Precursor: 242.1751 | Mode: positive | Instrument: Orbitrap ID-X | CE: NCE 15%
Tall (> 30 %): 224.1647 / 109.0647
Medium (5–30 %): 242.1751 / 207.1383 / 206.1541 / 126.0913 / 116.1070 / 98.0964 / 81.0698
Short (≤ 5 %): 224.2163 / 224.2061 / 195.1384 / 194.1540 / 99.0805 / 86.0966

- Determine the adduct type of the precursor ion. [M+H]+
- Formula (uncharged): C13H23NO3
- Annotated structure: CC=CC=C(C)C(=O)NC(CO)C(C)(O)CC
